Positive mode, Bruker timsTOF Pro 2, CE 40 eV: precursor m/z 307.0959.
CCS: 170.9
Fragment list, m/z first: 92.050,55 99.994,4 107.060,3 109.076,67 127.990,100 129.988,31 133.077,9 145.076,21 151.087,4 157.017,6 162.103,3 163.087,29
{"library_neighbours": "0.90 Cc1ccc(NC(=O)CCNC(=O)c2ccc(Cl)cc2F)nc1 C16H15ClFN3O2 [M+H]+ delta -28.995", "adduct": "[M+H]+", "formula": "C14H15ClN4O2", "groups": "amide, pyridine, aryl chloride", "smiles": "O=C(CCNC(=O)c1cc(Cl)c[nH]1)NCc1ccccn1"}
